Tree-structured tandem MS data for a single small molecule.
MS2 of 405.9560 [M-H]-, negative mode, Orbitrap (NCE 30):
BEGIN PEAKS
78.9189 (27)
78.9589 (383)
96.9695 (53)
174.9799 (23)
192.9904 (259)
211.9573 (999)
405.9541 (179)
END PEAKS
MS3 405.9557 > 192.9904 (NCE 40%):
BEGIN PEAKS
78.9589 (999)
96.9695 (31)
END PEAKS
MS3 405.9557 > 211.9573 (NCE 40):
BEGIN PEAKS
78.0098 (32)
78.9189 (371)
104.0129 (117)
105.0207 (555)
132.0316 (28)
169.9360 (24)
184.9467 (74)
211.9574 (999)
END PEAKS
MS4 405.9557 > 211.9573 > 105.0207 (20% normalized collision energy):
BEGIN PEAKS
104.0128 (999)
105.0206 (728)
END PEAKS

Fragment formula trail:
C10H10BrN5O6P- -(C5H4BrN5)-> C5H6O6P-
C10H10BrN5O6P- -(C5H7O6P)-> C5H3BrN5-
formula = C10H11BrN5O6P
name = 8-Br-cAMP
smiles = Nc1ncnc2c1nc(Br)n2C1OC2COP(=O)(O)OC2C1O
